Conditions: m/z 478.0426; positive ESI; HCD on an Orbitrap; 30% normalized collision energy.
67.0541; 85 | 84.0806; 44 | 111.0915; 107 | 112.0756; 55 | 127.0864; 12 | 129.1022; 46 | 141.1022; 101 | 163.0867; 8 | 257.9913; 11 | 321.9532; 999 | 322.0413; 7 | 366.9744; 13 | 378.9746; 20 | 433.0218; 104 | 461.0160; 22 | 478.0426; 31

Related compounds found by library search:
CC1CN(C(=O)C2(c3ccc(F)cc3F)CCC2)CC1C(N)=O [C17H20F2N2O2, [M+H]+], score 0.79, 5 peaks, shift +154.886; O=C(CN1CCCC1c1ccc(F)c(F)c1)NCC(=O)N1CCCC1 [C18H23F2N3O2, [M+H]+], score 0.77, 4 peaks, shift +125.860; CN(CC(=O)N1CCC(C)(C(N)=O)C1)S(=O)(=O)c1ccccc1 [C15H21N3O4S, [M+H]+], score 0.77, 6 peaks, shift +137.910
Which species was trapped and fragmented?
[M+H]+
So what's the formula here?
C20H20BrN3O4S
Determine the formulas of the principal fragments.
433.0218 C19H18BrN2O3S+; 321.9532 C13H9BrNO2S+; 141.1022 C7H13N2O+; 129.1022 C6H13N2O+; 112.0756 C6H10NO+; 111.0915 C6H11N2+; 84.0806 C5H10N+; 67.0541 C5H7+
Key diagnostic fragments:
84.0806 = tetrahydropyridinium (piperidine type)
Unsaturation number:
12
Any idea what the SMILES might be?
NC(=O)C1CCN(C(=O)CN2c3ccc(Br)cc3-c3ccccc3S2(=O)=O)CC1
Common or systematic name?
1-[(9-BROMO-5,5-DIOXIDO-6H-DIBENZO[C,E][1,2]THIAZIN-6-YL)ACETYL]-4-PIPERIDINECARBOXAMIDE
